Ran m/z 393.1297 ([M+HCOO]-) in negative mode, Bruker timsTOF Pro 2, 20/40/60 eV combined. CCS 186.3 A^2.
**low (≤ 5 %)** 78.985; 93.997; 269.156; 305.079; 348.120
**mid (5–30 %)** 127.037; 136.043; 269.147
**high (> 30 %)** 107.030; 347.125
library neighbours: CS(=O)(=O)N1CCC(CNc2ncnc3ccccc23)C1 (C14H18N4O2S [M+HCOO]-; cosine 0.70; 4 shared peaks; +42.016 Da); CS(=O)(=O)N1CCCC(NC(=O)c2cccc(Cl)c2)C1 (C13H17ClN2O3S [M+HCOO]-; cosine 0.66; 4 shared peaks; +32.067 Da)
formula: C15H22F2N2O3S
neutral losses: CH2O2 (formic acid from the adduct) to 347.125
smiles: Cc1cc(C(=O)NCCCN(C(C)C)S(C)(=O)=O)c(F)cc1F
